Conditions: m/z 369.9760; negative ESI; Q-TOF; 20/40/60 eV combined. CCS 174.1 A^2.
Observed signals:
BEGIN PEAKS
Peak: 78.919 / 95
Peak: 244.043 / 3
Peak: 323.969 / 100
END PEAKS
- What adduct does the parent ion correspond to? [M+HCOO]-
- Give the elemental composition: C13H12BrNO2S
- Output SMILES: CN(Cc1cccc(O)c1)C(=O)c1csc(Br)c1
